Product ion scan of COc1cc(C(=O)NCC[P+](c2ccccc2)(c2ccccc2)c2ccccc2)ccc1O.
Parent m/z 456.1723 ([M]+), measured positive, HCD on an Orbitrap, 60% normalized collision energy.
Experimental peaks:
-----
Mz=289.1148 ab=1000 id=C20H18P+
Mz=151.0392 ab=294 id=C8H7O3+
Mz=194.0816 ab=184 id=C10H12NO3+
Mz=179.0581 ab=70 id=C9H9NO3+
-----
